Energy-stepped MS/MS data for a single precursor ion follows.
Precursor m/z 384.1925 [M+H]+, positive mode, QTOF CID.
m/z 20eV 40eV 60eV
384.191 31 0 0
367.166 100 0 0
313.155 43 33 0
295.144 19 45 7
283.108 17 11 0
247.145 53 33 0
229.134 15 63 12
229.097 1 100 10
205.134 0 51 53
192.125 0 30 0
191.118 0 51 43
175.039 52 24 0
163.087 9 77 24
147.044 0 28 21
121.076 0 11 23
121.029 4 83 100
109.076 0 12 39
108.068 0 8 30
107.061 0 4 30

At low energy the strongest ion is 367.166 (C21H23N2O4+), but at high energy 121.029 (C7H5O2+) outgrows it.
Fragment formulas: 367.166 C21H23N2O4+; 313.155 C18H21N2O3+; 295.144 C18H19N2O2+; 283.108 C16H15N2O3+; 247.145 C14H19N2O2+; 229.134 C14H17N2O+; 229.097 C13H13N2O2+; 205.134 C12H17N2O+. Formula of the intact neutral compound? C21H25N3O4. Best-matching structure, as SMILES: NC(=O)c1ccccc1OCCC(=O)Nc1ccc(NC2CCOCC2)cc1.
